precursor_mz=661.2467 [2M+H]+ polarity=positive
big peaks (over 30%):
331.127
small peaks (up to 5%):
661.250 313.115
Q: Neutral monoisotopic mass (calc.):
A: 330.1191
Q: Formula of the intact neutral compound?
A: C15H17F3N2O3
Q: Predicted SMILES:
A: O=C1CCCC(CNC(=O)c2cccc(OCC(F)(F)F)c2)N1
Q: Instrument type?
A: Bruker timsTOF Pro 2
Q: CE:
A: 20 eV
Q: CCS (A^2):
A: 232.2
